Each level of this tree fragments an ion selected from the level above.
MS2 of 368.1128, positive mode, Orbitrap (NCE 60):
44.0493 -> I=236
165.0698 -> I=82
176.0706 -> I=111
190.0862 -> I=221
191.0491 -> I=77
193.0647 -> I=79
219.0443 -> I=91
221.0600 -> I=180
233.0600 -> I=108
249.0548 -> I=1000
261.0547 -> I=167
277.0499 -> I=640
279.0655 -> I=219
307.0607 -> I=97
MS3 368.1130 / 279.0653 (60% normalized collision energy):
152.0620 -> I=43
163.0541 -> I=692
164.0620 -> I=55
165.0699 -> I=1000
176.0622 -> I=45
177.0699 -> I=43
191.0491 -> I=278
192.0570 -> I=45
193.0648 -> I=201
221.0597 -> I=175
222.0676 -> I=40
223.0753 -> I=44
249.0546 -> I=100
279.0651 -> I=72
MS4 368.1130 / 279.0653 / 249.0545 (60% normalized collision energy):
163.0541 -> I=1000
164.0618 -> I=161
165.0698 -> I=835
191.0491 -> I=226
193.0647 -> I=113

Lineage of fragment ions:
C20H18NO6+, minus C3H7NO2 gives C17H11O4+, minus CH2O gives C16H9O3+
{"adduct": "[M+H]+", "formula": "C20H17NO6", "smiles": "CN1CCc2cc3c(cc2C1C1OC(=O)c2c1ccc1c2OCO1)OCO3", "name": "bicuculline"}
